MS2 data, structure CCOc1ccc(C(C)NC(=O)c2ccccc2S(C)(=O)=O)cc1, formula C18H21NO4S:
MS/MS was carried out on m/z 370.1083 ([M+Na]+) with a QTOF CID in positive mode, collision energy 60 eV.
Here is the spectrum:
**tall (above 30% of base peak)** 121.0651 [C8H9O+]
**medium (5-30%)** 77.0383 [C6H5+]; 91.0549 [C7H7+]; 93.0696 [C7H9+]; 103.0535 [C8H7+]
**short (below 5%)** 93.0731
CCS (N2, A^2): 183.2
